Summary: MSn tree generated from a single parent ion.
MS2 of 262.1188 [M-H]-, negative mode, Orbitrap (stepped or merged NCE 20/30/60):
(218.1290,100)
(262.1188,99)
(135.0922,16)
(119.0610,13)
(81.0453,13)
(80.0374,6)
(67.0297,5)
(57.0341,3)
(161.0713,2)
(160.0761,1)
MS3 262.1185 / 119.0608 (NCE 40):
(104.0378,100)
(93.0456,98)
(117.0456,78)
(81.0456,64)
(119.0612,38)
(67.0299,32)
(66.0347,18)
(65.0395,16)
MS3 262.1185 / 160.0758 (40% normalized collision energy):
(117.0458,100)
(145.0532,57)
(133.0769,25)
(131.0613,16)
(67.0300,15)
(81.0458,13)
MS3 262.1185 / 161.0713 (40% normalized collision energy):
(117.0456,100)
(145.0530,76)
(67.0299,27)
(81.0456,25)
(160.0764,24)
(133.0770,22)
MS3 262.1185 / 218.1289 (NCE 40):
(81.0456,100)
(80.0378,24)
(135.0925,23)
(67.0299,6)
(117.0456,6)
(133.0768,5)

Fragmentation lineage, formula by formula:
C13H16N3O3-, minus C6H9NO3 gives C7H7N2-
C13H16N3O3-, minus C4H7NO2 gives C9H9N2O-
C13H16N3O3-, minus CO2 gives C12H16N3O-
FORMULA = C13H17N3O3
SMILES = Cn1cncc1C1C(C(=O)O)CCC(=O)N1C1CC1
